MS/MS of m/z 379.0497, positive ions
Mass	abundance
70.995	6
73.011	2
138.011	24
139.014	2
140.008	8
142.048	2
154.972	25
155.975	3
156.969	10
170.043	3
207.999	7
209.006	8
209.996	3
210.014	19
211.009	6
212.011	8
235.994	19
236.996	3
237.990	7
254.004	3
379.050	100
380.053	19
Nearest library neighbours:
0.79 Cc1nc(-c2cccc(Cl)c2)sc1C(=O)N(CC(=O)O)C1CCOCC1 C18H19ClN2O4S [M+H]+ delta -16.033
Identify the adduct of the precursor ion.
[M+H]+
Formula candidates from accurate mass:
C16H18ClF2O2PS (+0.7 ppm), C15H14ClF3N2O2S (+2.0 ppm), C12H16Cl2N6O2S (-2.2 ppm), C24H11O3P (-5.7 ppm), C17H11FO9 (+9.8 ppm); 196 CHNOPSFCl formulas within 10 ppm
Candidate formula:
C15H14ClF3N2O2S
Which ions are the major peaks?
235.994 C11H7ClNOS+, 210.014 C10H9ClNS+, 207.999 C10H7ClNS+
What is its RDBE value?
8
What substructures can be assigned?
amide, alcohol, benzene ring, thiazole, trifluoromethyl, aryl chloride
Which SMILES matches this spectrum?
Cc1nc(-c2cccc(Cl)c2)sc1C(=O)N(C)CC(O)C(F)(F)F
Name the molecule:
2-(3-chlorophenyl)-N,4-dimethyl-N-(3,3,3-trifluoro-2-hydroxypropyl)-1,3-thiazole-5-carboxamide
Instrument:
Bruker timsTOF Pro 2
Which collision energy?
20/40/60 eV combined
CCS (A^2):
183.7
